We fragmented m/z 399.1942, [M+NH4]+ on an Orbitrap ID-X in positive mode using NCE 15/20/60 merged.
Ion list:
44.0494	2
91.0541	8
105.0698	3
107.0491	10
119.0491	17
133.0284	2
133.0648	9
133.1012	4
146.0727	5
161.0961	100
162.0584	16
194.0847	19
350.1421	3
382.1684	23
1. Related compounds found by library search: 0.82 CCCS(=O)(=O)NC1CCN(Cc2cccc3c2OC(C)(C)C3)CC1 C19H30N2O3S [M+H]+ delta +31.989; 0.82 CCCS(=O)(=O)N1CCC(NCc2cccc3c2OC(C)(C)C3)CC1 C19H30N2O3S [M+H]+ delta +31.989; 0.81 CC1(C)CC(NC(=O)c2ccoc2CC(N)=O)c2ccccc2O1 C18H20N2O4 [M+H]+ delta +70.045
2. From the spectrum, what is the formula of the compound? C19H27NO5S
3. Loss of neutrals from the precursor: H3N (ammonia from the adduct) to 382.1684
4. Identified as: N-(1,1-dioxo-1lambda6-thiolan-3-yl)-N-(2-methoxyethyl)-2,2-dimethyl-3,4-dihydro-2H-1-benzopyran-4-carboxamide
5. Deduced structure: c1cccc2c1OC(C)(C)CC2C(=O)N(CCOC)C1CCS(=O)(=O)C1
